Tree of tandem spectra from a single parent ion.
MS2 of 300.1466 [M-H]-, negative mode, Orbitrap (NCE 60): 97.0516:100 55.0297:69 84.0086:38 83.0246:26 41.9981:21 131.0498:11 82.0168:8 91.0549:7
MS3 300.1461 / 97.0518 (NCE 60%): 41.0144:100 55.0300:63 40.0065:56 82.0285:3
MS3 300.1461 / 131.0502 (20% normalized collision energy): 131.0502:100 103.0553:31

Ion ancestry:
C15H18N5O2-, minus C12H13NO2 gives C3H5N4-
C15H18N5O2-, minus C6H11N5O gives C9H7O-
Predicted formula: C15H19N5O2
Propose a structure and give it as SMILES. Cn1nncc1NC(=O)N1CC(O)C(Cc2ccccc2)C1
